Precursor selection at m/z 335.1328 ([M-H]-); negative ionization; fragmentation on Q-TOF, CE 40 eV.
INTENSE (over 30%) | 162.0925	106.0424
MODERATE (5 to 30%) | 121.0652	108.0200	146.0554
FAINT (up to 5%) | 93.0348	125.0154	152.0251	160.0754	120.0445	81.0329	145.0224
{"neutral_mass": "336.1398", "fragments": "162.0925 C10H12NO-; 146.0554 C5H6F2N3-; 121.0652 C8H9O-; 108.0200 C4H2N3O-; 93.0348 C6H5O-", "formula": "C16H18F2N4O2", "rdbe": "9", "groups": "urea, benzene ring, pyrazole", "smiles": "O1CC(C)N(C(=O)Nc2cnn(CC(F)F)c2)Cc2ccccc21"}
